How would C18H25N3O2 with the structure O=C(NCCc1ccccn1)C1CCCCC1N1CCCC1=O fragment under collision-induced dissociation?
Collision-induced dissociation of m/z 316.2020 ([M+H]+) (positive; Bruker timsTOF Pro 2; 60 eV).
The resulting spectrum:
low abundance: 78.0340 | less abundant: 77.0386 86.0602 106.0661 | abundant: 79.0546 81.0700 109.0651
